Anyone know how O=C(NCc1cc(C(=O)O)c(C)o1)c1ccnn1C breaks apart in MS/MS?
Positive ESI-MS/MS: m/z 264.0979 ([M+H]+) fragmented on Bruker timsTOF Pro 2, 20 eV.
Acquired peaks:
Large, over 30%	139.0396 [C7H7O3+]
Medium, 5 to 30%	109.0399 [C5H5N2O+],126.0668 [C5H8N3O+],138.0671 [C6H8N3O+],246.0881 [C12H12N3O3+],264.0984 [C12H14N3O4+]
Small, up to 5%	121.0285 [C7H5O2+]
